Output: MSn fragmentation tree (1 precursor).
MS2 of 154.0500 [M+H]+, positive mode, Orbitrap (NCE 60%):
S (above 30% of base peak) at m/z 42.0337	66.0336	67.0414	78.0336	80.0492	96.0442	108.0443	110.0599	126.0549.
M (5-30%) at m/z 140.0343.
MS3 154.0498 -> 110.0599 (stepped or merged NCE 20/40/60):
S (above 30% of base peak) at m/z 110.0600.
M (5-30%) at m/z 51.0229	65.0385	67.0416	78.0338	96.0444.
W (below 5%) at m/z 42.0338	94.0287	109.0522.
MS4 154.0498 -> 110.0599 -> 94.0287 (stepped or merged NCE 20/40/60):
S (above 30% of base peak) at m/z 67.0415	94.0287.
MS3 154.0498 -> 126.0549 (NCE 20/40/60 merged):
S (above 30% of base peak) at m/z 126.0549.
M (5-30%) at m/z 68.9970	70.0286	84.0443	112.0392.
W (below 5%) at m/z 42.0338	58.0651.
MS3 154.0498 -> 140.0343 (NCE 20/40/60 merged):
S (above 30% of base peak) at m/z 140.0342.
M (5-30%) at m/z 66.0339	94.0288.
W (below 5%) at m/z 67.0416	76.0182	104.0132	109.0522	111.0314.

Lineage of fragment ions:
C7H8NO3+ -(CO2)-> C6H8NO+ -(CH4)-> C5H4NO+
C7H8NO3+ -(CO)-> C6H8NO2+
C7H8NO3+ -(CH2)-> C6H6NO3+
Question: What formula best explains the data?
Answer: C7H7NO3
Question: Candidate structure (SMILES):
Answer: Cn1ccc(C(=O)O)cc1=O
